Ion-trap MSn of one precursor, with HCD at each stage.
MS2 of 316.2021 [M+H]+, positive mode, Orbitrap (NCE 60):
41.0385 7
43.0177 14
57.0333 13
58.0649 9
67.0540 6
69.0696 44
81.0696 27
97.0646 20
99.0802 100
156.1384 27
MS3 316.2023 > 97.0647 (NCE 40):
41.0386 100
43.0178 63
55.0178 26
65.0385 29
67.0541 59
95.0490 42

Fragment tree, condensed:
C18H26N3O2+ -(C12H17N3O)-> C6H9O+
{"formula": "C18H25N3O2", "smiles": "Cc1cccc(-c2nnc(C(C)N(C)CC3CCOCC3)o2)c1"}
